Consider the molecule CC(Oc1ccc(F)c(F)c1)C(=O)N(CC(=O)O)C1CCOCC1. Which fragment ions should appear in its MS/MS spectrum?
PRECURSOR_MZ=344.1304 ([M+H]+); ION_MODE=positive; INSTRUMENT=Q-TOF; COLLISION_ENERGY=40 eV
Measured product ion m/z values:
strong (>30%): 129.0514 [C7H7F2+] 157.0464 [C8H7F2O+]
medium (5-30%): 85.0650 [C5H9O+] 88.0397 [C3H6NO2+] 109.0451 [C7H6F+] 113.0201 [C6H3F2+] 127.0357 [C7H5F2+] 137.0403 [C8H6FO+]
weak (<5%): 91.0547 160.0973 [C7H14NO3+]
